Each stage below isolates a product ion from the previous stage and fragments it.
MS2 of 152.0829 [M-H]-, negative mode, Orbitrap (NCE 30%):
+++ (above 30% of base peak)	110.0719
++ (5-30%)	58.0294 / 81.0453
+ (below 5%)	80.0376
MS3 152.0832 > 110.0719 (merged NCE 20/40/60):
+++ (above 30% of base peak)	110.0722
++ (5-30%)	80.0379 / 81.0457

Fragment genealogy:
C7H10N3O- -(C2H2O)-> C5H8N3-
FORMULA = C7H11N3O
CLASS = Carboxylic acids and derivatives / Carboxylic acid derivatives
NP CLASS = Alkaloids / Histidine alkaloids / Imidazole alkaloids
SMILES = CC(=O)NCCc1cnc[nH]1
NAME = N-Acetylhistamine
REPORTED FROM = Spinacia oleracea, Caenorhabditis elegans
